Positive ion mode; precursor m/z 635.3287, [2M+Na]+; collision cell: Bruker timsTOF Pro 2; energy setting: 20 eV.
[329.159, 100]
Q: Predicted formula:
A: C15H22N4O3
Q: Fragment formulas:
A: 329.159 C15H22N4NaO3+
